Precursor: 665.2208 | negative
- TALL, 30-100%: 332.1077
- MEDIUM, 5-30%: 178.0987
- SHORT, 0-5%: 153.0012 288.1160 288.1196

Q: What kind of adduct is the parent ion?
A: [2M-H]-
Q: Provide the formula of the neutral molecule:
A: C16H19N3O3S
Q: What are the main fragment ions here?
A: 332.1077 C16H18N3O3S-, 178.0987 C9H12N3O-, 153.0012 C7H5O2S-
Q: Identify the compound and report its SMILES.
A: O=C(O)CC(NC(=O)c1ccnn1C1CCCC1)c1cccs1
Q: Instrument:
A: Bruker timsTOF Pro 2
Q: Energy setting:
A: 40 eV
Q: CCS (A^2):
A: 251.8
